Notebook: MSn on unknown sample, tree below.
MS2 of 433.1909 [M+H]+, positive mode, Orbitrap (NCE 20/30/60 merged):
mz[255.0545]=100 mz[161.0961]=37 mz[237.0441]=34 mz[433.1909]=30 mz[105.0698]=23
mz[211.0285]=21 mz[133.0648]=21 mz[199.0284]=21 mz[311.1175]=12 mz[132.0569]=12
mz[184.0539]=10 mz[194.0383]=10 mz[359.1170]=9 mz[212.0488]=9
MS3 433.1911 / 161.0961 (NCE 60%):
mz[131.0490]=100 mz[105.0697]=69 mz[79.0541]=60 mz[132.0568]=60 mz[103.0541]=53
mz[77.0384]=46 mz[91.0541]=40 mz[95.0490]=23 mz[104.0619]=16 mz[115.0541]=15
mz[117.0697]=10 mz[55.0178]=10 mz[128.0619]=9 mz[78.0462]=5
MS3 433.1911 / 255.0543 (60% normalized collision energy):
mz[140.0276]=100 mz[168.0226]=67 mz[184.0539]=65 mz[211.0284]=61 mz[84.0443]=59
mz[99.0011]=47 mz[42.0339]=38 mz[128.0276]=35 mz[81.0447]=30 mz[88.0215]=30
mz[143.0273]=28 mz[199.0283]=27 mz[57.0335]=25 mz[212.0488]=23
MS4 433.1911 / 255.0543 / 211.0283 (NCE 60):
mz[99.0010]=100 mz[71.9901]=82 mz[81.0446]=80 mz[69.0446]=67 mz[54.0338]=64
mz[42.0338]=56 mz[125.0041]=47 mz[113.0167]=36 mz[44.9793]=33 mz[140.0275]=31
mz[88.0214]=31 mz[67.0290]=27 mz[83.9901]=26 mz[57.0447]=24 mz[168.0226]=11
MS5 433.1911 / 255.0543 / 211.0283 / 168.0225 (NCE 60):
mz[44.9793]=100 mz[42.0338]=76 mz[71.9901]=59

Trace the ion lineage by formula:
C21H29N4O4S+, minus C10H16N4O3S gives C11H13O+
C21H29N4O4S+, minus C12H18O gives C9H11N4O3S+, minus C2H4O gives C7H7N4O2S+, minus CHNO gives C6H6N3OS+
- Anyone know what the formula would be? C21H28N4O4S
- Any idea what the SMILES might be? CCc1ccc(OCC(O)Cn2c(SC(C)CC)nc3c2c(=O)[nH]c(=O)n3C)cc1
- Give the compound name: 8-butan-2-ylsulfanyl-7-[3-(4-ethylphenoxy)-2-hydroxypropyl]-3-methylpurine-2,6-dione
